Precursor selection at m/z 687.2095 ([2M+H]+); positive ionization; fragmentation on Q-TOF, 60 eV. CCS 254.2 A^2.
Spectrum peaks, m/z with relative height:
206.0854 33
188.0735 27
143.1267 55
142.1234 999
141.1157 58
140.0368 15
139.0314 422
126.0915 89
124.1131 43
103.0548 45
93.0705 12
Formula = C16H22ClNO3S
Precursor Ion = C32H45Cl2N2O6S2+
Fragments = 142.1234 C8H16NO+; 141.1157 C8H15NO+; 139.0314 C8H8Cl+; 126.0915 C7H12NO+; 103.0548 C8H7+
Smiles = CC1CCN(C(=O)CS(=O)(=O)C(C)c2ccc(Cl)cc2)CC1
Name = 2-[1-(4-chlorophenyl)ethanesulfonyl]-1-(4-methylpiperidin-1-yl)ethan-1-one
